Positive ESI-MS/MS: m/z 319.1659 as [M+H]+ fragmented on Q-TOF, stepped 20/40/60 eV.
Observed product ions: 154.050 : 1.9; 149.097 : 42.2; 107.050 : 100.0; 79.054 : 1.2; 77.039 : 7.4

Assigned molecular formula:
C17H22N2O4
Identify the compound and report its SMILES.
CCCOc1ccc(CNC(=O)CCN2C(=O)CCC2=O)cc1
